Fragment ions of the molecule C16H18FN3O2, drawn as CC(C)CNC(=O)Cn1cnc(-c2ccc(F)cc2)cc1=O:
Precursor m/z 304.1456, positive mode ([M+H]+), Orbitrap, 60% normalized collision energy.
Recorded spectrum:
mz <- c(55.018, 191.061, 164.051, 121.045, 57.070, 86.096, 72.081, 55.054)
intensity <- c(100.0, 94.7, 38.2, 34.3, 28.9, 27.9, 17.1, 12.0)
ann <- c("C3H3O+", "C10H8FN2O+", NA, NA, "C4H9+", "C5H12N+", "C4H10N+", "C4H7+")
